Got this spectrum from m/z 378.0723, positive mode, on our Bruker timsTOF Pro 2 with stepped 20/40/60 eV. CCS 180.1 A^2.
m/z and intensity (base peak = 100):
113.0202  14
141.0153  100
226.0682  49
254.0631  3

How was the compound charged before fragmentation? [M+H]+. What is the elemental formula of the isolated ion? C17H14F2N3O3S+. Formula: C17H13F2N3O3S. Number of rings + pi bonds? 12. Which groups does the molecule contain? amide, benzene ring, morpholine, thiophene, aryl fluoride. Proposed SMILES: O=C(c1cccc(F)c1F)N1CCOCC1c1nc(-c2cccs2)no1.
